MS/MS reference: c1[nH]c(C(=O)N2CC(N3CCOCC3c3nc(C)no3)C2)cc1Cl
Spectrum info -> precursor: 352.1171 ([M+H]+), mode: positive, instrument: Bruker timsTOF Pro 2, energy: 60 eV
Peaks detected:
72.984	3
82.029	8
95.061	2
99.055	3
99.995	18
100.077	3
111.068	3
127.006	4
127.990	100
